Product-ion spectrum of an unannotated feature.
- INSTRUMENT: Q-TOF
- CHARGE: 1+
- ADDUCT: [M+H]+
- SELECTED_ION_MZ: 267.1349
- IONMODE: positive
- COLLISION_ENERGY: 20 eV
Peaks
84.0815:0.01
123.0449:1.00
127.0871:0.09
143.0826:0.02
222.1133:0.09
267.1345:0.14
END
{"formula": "C13H18N2O4", "smiles": "CCc1occc1C(=O)N1CCCC(O)(C(N)=O)C1", "name": "1-(2-ethylfuran-3-carbonyl)-3-hydroxypiperidine-3-carboxamide"}
